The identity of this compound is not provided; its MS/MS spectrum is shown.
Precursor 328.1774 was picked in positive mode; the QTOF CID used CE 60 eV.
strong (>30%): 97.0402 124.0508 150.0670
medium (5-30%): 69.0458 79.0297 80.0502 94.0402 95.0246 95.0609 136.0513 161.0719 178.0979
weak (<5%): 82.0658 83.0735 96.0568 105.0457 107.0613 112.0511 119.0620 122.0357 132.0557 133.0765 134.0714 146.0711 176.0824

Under [M+H]+, neutral M equals 328.1774 - 1.0073 = 327.1701 Da.
formula_candidates=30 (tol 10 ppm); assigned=C17H21N5O2; error=+1.8 ppm; rdbe=10
Product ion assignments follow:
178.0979 C9H12N3O+, loss of C8H10N2O
150.0670 C7H8N3O+, loss of C10H14N2O
136.0513 C6H6N3O+, loss of C11H16N2O
124.0508 C5H6N3O+, loss of C12H16N2O
97.0402 C4H5N2O+, loss of C13H17N3O
95.0246 C4H3N2O+, loss of C13H19N3O
80.0502 C5H6N+, loss of C12H16N4O2
79.0297 C4H3N2+, loss of C13H19N3O2
69.0458 C3H5N2+, loss of C14H17N3O2
Cleavage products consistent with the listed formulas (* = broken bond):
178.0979 *N1CCC(Oc2cnccn2)CC1
97.0402 *Oc1cnccn1
95.0246 *Oc1cnccn1
80.0502 *C1CCN(*)CC1
Compound: c1cnc(OC2CCN(c3nccnc3OC3CCC3)CC2)cn1; Formula: C17H21N5O2
